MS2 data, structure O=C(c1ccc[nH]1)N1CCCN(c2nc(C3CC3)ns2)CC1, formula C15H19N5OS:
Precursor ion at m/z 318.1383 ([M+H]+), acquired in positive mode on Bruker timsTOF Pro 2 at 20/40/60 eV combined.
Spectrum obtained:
30-100% at m/z 225.1183 [C10H17N4S+]; 318.1389 [C15H20N5OS+].
5-30% at m/z 94.0296 [C5H4NO+]; 127.0334 [C5H7N2S+]; 182.0757 [C8H12N3S+]; 251.0972 [C11H15N4OS+].
0-5% at m/z 141.0490; 168.0599 [C7H10N3S+].
CCS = 167.5
